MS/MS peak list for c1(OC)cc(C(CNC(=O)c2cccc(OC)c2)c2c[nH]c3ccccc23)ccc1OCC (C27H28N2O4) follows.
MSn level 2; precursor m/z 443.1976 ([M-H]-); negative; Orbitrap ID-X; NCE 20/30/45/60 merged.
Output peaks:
Mass:
443.195; 251.093; 250.085; 236.070; 235.062; 234.054; 208.075; 207.067; 150.055; 116.050; 41.998
relative abundance:
86; 6; 100; 75; 77; 2; 7; 6; 50; 3; 30
